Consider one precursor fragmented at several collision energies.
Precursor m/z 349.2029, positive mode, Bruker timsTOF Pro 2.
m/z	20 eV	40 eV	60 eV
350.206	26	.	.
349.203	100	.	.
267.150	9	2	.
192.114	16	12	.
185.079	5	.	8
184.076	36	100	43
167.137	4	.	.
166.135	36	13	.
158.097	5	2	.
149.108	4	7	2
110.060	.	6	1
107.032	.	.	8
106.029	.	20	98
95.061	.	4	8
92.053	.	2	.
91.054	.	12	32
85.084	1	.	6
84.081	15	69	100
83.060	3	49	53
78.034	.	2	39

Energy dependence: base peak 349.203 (C21H25N4O+) at low CE -> 84.081 (C5H10N+) at high CE.
adduct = [M+H]+
formula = C21H24N4O
smiles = c1cc(C2CCCCN2C(=O)c2ccc(Cc3ccccc3)[nH]2)n(C)n1
name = 1-(5-benzyl-1H-pyrrole-2-carbonyl)-2-(1-methyl-1H-pyrazol-5-yl)piperidine
